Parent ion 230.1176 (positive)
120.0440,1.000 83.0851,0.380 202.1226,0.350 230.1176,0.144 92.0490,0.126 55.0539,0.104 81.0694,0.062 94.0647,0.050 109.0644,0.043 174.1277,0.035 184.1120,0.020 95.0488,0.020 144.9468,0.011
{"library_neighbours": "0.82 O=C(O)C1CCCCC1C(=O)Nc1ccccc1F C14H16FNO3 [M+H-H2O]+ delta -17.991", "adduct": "[M+H-H2O]+", "formula": "C14H17NO3", "fragments": "202.1226 C13H16NO+; 120.0440 C7H6NO+; 83.0851 C6H11+", "smiles": "O=C(O)C1CCCCC1C(=O)Nc1ccccc1", "instrument": "Orbitrap ID-X", "collision_energy": "NCE 30"}
